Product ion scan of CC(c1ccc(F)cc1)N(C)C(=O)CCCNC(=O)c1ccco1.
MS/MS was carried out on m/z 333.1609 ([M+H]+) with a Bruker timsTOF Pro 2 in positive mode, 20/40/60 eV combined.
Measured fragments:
|Peak m/z|abundance %|
|-----|-----|
|211.108|61|
|193.098|3|
|180.066|62|
|123.061|77|
|112.040|2|
|103.054|48|
|100.076|23|
|95.013|100|
|77.039|13|
